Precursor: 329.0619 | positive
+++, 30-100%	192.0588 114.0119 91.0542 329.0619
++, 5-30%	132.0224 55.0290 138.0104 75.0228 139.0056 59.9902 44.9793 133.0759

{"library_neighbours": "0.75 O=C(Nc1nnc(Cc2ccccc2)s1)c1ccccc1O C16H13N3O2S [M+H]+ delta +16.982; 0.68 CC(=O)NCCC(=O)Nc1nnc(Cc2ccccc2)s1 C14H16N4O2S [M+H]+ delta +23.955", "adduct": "[M+H]+", "formula": "C16H13ClN4S", "fragments": "192.0588 C9H10N3S+, 138.0104 C7H5ClN+, 114.0119 C3H4N3S+, 91.0542 C7H7+, 75.0228 C6H3+, 59.9902 CH2NS+, 44.9793 CHS+", "smiles": "C(c1ccccc1)c1nnc2n1NC(c1ccccc1Cl)S2", "name": "3-benzyl-6-(2-chlorophenyl)-5,6-dihydro[1,2,4]triazolo[3,4-b][1,3,4]thiadiazole", "instrument": "Orbitrap ID-X, MSn scans merged into one pseudo-MS2", "collision_energy": "stepped or merged NCE 20/30/40/60"}
